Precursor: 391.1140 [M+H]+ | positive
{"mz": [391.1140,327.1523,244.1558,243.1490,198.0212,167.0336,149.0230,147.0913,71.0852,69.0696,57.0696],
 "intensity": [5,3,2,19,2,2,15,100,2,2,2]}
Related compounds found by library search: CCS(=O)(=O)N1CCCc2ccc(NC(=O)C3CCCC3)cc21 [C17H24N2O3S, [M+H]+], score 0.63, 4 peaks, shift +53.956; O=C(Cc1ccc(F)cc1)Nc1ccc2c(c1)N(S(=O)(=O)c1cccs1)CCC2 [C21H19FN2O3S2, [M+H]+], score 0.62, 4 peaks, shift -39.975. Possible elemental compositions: C13H22Cl2F6N2 (+0.8 ppm), C19H22N2O3S2 (-1.2 ppm), C13H27ClN2O5S2 (+4.4 ppm), C14H17F3N6O2S (-4.8 ppm); 82 CHNOPSFCl formulas within 5 ppm. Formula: C19H22N2O3S2. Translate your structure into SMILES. C1Cc2cc(NC(=O)C3CCCC3)ccc2N(S(=O)(=O)c2cccs2)C1. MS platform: Orbitrap ID-X. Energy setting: NCE 30%.
